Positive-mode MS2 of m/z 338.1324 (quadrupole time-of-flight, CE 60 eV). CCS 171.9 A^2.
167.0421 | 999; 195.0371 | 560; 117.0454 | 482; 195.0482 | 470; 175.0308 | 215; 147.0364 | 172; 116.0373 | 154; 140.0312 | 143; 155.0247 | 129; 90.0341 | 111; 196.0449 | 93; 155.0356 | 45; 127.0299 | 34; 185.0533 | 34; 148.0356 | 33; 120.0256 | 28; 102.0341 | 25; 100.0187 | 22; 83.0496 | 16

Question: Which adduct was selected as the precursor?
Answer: [M+H]+
Question: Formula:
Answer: C16H17F2N3O3
Question: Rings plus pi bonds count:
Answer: 9
Question: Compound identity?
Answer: 9-[2-(difluoromethyl)-1H-1,3-benzodiazole-4-carbonyl]-2,6-dioxa-9-azaspiro[4.5]decane
Question: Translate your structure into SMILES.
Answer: O=C(c1cccc2[nH]c(C(F)F)nc12)N1CCOC2(CCOC2)C1
